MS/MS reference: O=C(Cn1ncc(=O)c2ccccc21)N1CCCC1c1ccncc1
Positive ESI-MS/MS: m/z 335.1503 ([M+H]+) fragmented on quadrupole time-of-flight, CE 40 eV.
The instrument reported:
Product m/z | RelativeIntensity
130.0657 | 40
132.0450 | 47
132.0816 | 56
147.0923 | 88
148.1002 | 100
159.0560 | 24
161.1082 | 79
335.1503 | 28
Collision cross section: 171.6
